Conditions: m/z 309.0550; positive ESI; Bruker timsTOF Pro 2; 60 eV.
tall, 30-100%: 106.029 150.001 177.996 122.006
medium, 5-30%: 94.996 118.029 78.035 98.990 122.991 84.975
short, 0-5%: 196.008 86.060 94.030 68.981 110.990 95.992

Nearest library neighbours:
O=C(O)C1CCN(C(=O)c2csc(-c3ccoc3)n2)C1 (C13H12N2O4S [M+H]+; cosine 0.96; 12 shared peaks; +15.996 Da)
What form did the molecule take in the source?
[M+H]+
Neutral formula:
C13H12N2O5S
Assign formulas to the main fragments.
177.996 C8H4NO2S+; 150.001 C7H4NOS+; 122.006 C6H4NS+
Canonical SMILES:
O=C(O)C1CN(C(=O)c2csc(-c3ccoc3)n2)CCO1
